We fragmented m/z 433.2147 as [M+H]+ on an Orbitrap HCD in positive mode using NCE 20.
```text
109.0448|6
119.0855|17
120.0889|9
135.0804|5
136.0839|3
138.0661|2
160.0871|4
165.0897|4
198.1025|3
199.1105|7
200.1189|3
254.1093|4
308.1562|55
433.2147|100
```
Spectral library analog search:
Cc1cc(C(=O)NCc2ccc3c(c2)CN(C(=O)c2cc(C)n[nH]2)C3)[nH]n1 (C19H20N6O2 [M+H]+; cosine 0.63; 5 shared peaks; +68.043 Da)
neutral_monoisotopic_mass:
432.2074
Composition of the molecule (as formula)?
C24H25FN6O
What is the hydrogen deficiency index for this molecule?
15
Which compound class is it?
Organoheterocyclic compounds / Benzimidazoles
Q: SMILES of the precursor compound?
CN(c1nccc(=O)[nH]1)C1CCN(c2nc3ccccc3n2Cc2ccc(F)cc2)CC1
What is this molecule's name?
Mizolastine
